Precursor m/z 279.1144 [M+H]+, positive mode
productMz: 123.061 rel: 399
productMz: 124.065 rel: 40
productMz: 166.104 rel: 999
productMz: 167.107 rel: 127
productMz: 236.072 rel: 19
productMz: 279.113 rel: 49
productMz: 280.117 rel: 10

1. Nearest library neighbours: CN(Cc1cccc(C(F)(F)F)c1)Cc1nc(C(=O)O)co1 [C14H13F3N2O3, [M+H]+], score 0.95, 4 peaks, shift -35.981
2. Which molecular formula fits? C14H15FN2O3
3. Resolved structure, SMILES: Cc1ccc(F)c(CN(C)Cc2nc(C(=O)O)co2)c1
4. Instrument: Bruker timsTOF Pro 2
5. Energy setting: 20 eV
6. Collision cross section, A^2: 162.1
